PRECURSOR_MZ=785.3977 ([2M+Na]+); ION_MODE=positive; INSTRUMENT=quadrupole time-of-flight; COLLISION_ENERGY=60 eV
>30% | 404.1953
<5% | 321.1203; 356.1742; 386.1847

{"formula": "C22H27N3O3", "fragments": "404.1953 C22H27N3NaO3+, 386.1847 C22H25N3NaO2+", "groups": "amide, alcohol, aniline nitrogen, benzene ring, pyrrolidine", "smiles": "Cc1cccc(NC(=O)CNc2ccccc2C(=O)N2CCCC2CO)c1C"}
